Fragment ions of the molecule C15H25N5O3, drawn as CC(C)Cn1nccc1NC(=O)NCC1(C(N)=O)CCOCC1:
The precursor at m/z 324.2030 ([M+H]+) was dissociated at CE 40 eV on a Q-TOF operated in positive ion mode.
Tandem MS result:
above 30% of base peak	110.036 [C4H4N3O+] 142.087 [C7H12NO2+] 166.098 [C8H12N3O+]
5-30%	84.057 [C3H6N3+] 97.066 [C6H9O+] 140.119 [C7H14N3+]
below 5%	114.093 [C6H12NO+]
